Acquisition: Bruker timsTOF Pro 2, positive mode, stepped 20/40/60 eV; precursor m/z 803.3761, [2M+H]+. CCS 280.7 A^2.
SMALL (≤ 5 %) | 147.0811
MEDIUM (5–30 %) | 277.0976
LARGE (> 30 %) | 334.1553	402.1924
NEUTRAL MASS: 401.1852
FORMULA: C23H23N5O2
GROUPS: amide; methoxy; benzene ring; imidazole; pyrazole
SMILES: COc1ccc(-c2nn(-c3ccccc3)cc2C(=O)NCCCn2ccnc2)cc1
